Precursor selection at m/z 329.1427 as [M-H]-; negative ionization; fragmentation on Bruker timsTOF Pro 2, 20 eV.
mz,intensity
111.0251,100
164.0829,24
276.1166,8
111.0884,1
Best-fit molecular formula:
C17H19FN4O2
Going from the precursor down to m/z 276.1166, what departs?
C3H3N
What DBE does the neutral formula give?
10
Compound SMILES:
Cc1cc(NC(=O)CCCOc2ccccc2F)n(CCC#N)n1
